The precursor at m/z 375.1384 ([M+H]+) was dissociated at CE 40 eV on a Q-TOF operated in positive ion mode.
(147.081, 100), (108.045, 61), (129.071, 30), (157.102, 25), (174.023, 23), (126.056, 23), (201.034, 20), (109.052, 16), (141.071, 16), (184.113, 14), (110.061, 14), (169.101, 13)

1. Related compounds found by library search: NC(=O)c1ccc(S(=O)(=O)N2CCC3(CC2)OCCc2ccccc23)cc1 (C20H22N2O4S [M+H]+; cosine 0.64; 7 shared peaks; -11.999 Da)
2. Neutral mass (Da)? 374.1300
3. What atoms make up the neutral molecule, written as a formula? C19H22N2O4S
4. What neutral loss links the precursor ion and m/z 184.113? C6H9NO4S
5. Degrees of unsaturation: 10
6. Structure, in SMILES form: COc1cncc(S(=O)(=O)N2CCC3(CC2)OCCc2ccccc23)c1
